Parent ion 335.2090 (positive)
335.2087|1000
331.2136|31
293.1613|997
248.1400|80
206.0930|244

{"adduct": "[M+H]+", "candidate_formulas": "C17H26N4O3 (+3.7 ppm), C15H28F2N4S (+4.3 ppm), C17H26F4N2 (-4.5 ppm), C12H26F4N4O2 (+7.6 ppm), C16H30O7 (+7.7 ppm); 20 CHNOPSFCl formulas within 10 ppm", "formula": "C17H26N4O3", "precursor_ion": "C17H27N4O3+", "fragments": "293.1613 C14H21N4O3+, 248.1400 C13H18N3O2+, 206.0930 C10H12N3O2+", "neutral_losses": "C3H6 (propene) to 293.1613; C4H9NO (morpholine) to 248.1400", "rdbe": "7", "groups": "amide; morpholine; pyrrolidine", "smiles": "CC(C)Oc1nccnc1N1CC(C)C(C(=O)N2CCOCC2)C1", "instrument": "Bruker timsTOF Pro 2", "collision_energy": "20 eV", "ccs": "182.8"}
